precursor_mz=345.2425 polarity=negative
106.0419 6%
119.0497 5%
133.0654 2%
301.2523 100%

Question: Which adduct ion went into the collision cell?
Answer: [M-H]-
Question: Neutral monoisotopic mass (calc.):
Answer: 346.2508
Question: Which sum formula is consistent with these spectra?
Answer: C22H34O3
Question: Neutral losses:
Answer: CO2 (carbon dioxide) to 301.2523
Question: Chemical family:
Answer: Benzenoids > Benzene and substituted derivatives > Benzoic acids and derivatives
Question: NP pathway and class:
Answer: Polyketides; Aromatic polyketides; Catechols with side chains
Question: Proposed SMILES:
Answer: c1(O)cccc(CCCCCCCC=CCCCCCC)c1C(=O)O
Question: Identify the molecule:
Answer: Ginkgolic acid
Question: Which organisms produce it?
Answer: Ginkgo biloba, Anacardium occidentale
Question: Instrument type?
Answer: Orbitrap ID-X
Question: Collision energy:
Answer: NCE 45
